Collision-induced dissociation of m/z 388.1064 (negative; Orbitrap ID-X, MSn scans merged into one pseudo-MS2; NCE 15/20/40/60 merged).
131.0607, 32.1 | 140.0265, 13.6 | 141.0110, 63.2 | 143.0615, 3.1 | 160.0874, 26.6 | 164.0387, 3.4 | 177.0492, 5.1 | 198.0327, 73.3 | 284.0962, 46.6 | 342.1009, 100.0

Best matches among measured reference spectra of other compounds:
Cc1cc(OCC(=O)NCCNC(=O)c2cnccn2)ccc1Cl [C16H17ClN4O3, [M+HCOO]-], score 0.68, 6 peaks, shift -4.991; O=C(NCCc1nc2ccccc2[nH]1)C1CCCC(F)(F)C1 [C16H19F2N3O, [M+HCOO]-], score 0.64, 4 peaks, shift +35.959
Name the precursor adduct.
[M+HCOO]-
Neutral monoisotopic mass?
343.1088
Top-ranked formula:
C18H18ClN3O2
Notes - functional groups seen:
amide; benzene ring; imidazole; aryl chloride
Structure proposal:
Cc1cc(Cl)ccc1OCC(=O)NCCc1nc2ccccc2[nH]1
